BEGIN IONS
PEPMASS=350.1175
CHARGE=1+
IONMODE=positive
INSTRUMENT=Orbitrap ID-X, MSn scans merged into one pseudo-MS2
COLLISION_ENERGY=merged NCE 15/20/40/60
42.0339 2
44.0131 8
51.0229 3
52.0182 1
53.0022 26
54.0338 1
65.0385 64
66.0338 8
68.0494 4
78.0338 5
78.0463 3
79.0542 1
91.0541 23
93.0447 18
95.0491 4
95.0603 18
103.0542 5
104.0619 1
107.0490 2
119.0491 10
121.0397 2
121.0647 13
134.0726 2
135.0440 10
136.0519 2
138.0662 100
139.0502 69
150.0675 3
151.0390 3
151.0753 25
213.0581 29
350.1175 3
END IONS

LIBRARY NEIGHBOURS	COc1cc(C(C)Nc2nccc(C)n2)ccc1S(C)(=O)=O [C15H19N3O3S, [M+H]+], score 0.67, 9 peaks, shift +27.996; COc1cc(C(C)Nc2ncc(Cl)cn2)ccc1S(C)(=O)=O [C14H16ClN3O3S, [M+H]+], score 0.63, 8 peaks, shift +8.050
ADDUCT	[M+H]+
FORMULA	C16H19N3O4S
GROUPS	amide; sulfone; methoxy; benzene ring
SMILES	COc1cc(C(C)NC(=O)c2ccc(C)nn2)ccc1S(C)(=O)=O
